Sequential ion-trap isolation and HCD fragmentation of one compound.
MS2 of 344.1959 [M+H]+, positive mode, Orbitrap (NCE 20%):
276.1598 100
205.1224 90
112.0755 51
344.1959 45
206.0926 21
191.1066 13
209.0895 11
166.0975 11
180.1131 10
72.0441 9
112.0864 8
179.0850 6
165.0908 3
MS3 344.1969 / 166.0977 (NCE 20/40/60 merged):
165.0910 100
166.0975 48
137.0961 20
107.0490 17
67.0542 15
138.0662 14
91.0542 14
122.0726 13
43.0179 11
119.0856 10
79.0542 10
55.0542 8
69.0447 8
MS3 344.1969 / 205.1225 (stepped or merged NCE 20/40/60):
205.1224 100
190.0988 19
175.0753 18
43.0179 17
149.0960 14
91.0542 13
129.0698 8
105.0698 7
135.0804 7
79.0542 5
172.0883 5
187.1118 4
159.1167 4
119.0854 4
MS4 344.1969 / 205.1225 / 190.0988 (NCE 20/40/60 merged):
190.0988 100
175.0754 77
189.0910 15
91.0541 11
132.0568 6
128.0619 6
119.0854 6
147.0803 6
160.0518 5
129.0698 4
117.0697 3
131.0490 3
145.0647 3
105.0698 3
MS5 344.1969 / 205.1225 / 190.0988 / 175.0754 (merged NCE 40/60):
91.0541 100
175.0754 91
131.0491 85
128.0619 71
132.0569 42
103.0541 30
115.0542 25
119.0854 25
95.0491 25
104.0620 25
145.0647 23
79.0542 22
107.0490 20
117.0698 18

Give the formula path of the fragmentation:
C19H26N3O3+, minus C11H14O2 gives C8H12N3O+
C19H26N3O3+, minus C6H9N3O gives C13H17O2+, minus CH3 gives C12H14O2+, minus CH3 gives C11H11O2+
{"formula": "C19H25N3O3", "smiles": "Cc1c(C)c2c(c(C)c1O)CCC(C)(C(=O)NCCn1cccn1)O2"}
